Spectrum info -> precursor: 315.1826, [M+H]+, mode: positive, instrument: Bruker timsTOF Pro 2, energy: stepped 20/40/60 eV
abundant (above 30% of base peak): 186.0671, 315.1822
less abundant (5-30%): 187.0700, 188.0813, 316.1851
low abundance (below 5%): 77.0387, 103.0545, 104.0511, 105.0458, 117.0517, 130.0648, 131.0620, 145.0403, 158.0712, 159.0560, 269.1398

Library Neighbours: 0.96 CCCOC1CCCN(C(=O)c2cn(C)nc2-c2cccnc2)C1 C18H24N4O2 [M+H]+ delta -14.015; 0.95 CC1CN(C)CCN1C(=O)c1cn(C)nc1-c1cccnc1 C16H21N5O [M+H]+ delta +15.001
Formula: C17H22N4O2
Fragments: 188.0813 C10H10N3O+, 186.0671 C10H8N3O+
Smiles: CCOC1CCN(C(=O)c2cn(C)nc2-c2cccnc2)CC1
